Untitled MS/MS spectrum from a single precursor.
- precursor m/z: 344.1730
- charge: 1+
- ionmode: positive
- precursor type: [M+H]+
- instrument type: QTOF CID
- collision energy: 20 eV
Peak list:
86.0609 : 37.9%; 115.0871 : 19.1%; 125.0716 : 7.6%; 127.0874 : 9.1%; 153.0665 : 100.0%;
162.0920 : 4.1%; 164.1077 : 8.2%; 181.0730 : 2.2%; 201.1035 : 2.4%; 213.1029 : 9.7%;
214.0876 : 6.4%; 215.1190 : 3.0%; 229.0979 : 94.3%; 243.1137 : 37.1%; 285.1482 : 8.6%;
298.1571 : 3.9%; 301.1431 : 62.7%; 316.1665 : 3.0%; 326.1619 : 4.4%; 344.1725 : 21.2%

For [M+H]+ the neutral molecule weighs 344.1730 - 1.0073 = 343.1657.
Only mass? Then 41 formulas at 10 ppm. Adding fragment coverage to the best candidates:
C17H21N5O3 +3.7 ppm, 91%
C14H25ClF3N3O +5.5 ppm, 80%
C12H22ClN9O +6.2 ppm, 90%
C11H22N9O2P +6.7 ppm, 90%
Candidate C17H21N5O3 preferred (+3.7 ppm, RDBE 10); candidates such as C12H22ClN9O achieve the same coverage only with more heteroatom kinds.
The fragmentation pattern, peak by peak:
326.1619 C17H20N5O2+, loss of water (H2O)
164.1077 C10H14NO+, loss of C7H8N4O2
162.0920 C10H12NO+, loss of C7H10N4O2
86.0609 C4H8NO+, loss of C13H14N4O2
Substructure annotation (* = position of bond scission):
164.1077 *Nc1c(OC)ccc2c1CCC2
162.0920 *Nc1c(OC)ccc2c1CCC2
86.0609 *CC(=O)N(C)C
Everything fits C1CCc2c1ccc(OC)c2NC(=O)c1cn(CC(=O)N(C)C)nn1, a C17H21N5O3 molecule.
